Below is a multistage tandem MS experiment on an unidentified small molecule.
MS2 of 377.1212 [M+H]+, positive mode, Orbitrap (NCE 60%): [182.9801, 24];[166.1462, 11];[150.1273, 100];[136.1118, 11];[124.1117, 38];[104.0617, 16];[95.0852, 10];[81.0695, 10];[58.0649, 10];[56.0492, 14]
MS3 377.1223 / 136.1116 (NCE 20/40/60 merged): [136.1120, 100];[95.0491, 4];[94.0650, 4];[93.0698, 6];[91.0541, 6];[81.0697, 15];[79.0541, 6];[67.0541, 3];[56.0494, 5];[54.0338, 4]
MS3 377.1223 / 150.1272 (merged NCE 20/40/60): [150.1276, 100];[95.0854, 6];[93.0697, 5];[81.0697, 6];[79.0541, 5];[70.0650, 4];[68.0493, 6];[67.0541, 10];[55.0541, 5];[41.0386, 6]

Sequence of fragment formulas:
C19H26BrN2O+, minus C10H12BrNO gives C9H14N+
C19H26BrN2O+, minus C9H10BrNO gives C10H16N+
Proposed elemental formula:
C19H25BrN2O
Candidate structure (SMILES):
O=C(CCc1ccccc1Br)N1CC(N2CC3CCCC3C2)C1
